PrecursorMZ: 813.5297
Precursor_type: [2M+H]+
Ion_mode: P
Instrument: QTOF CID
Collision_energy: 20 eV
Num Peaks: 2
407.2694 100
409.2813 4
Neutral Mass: 406.2620
Formula: C26H34N2O2
Precursor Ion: C52H69N4O4+
Fragments: 407.2694 C26H35N2O2+
